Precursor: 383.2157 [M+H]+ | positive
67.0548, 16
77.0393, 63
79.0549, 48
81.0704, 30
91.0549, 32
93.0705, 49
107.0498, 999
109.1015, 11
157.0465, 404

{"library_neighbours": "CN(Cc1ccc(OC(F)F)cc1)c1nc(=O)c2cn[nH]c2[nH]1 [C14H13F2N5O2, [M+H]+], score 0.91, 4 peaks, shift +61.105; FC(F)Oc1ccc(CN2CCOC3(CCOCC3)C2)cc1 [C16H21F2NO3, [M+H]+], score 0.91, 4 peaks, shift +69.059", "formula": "C20H28F2N2O3", "smiles": "CN(Cc1ccc(OC(F)F)cc1)C(=O)NC1CCOC2(CCCCC2)C1", "instrument": "Bruker timsTOF Pro 2", "collision_energy": "60 eV"}
